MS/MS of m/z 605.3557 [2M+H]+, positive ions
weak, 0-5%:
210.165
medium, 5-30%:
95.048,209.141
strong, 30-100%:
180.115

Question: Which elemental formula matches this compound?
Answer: C16H22N4O2
Question: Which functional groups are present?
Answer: lactam, secondary amine, furan, pyrazole
Question: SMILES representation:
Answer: Cc1ccc(CNCC2CC(=O)N(C)C2c2cnn(C)c2)o1
Question: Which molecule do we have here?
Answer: (4S,5R)-1-methyl-5-(1-methyl-1H-pyrazol-4-yl)-4-({[(5-methylfuran-2-yl)methyl]amino}methyl)pyrrolidin-2-one
Question: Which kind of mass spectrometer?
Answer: Bruker timsTOF Pro 2
Question: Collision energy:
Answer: 40 eV
Question: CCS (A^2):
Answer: 252.3
